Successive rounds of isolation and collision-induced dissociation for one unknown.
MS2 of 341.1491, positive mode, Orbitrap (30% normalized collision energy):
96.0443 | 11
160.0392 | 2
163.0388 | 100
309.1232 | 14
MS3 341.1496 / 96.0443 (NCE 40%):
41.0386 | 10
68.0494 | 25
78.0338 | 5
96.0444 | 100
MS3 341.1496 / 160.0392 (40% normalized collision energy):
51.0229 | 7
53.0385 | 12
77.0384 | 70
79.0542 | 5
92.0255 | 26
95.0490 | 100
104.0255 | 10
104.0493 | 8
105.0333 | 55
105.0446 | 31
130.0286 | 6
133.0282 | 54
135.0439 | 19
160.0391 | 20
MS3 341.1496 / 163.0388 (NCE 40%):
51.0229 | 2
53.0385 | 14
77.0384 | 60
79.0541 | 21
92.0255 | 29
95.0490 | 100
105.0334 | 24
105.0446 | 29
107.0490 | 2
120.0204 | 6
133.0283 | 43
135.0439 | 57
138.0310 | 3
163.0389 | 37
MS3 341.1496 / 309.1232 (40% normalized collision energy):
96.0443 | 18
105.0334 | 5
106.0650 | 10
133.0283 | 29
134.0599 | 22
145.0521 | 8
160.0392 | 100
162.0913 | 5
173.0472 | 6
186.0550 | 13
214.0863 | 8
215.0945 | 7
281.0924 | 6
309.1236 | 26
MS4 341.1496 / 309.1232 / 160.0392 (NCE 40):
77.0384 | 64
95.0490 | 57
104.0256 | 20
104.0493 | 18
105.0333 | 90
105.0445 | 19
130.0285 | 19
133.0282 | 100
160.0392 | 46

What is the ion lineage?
C19H21N2O4+, minus C14H15NO3 gives C5H6NO+
C19H21N2O4+, minus C10H15NO2 gives C9H6NO2+
C19H21N2O4+, minus C10H14N2O gives C9H7O3+
C19H21N2O4+, minus CH4O gives C18H17N2O3+, minus C9H11NO gives C9H6NO2+
{"adduct": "[M+H]+", "formula": "C19H20N2O4", "smiles": "COC(=O)c1ccccc1C(=O)N1CCC(Oc2cccnc2)CC1", "name": "methyl 2-[4-(pyridin-3-yloxy)piperidine-1-carbonyl]benzoate"}
